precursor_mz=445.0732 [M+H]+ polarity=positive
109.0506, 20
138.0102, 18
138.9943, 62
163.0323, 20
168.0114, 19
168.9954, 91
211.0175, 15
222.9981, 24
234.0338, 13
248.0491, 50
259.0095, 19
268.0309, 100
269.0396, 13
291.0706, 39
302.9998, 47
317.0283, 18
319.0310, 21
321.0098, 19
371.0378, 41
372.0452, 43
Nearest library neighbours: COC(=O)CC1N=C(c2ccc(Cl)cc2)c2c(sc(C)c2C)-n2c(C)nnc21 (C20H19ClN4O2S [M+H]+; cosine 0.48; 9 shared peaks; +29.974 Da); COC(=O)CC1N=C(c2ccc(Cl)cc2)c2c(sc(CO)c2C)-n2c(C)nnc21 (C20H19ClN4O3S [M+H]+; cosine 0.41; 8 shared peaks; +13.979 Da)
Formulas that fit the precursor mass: C20H17ClN4O4S (0.0 ppm), C23H10F2N4O4 (-2.4 ppm), C21H13ClN8S (-3.0 ppm), C13H28Cl2FN2O3PS2 (+4.3 ppm), C18H13F5N4O2S (-4.5 ppm); 187 CHNOPSFCl formulas within 5 ppm
What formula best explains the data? C20H17ClN4O4S
What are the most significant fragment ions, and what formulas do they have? 371.0378 C17H12ClN4O2S+; 291.0706 C16H11N4S+; 248.0491 C11H10N3O2S+; 168.0114 C7H6NO2S+; 138.0102 C7H5ClN+
Substructure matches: carboxylic acid, ester, methoxy, benzene ring, thiophene, aryl chloride
Molecule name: PROTAC BET-binding moiety 2
SMILES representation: COC(=O)CC1N=C(c2ccc(Cl)cc2)c2c(sc(C(=O)O)c2C)-n2c(C)nnc21
Instrument: Orbitrap ID-X
Energy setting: NCE 60
